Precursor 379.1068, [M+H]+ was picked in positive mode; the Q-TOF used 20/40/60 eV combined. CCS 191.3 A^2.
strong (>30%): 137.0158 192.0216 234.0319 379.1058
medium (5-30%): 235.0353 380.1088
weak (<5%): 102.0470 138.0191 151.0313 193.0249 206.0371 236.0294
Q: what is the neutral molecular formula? C18H19ClN2O5. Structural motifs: carboxylic acid; amide; benzene ring; morpholine; aryl chloride. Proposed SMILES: O=C(O)CC1CN(C(=O)CCc2ncc(-c3ccccc3Cl)o2)CCO1. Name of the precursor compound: 2-(4-{3-[5-(2-chlorophenyl)-1,3-oxazol-2-yl]propanoyl}morpholin-2-yl)acetic acid.
